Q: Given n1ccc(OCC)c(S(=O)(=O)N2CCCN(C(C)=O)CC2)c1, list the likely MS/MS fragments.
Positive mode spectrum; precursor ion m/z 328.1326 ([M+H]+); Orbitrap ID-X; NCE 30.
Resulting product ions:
mz_array = [58.0651, 101.1073, 143.1178, 201.0328, 258.0906, 286.1222, 300.1014, 328.1322];
intensity_array = [5, 6, 2, 9, 100, 19, 14, 8];
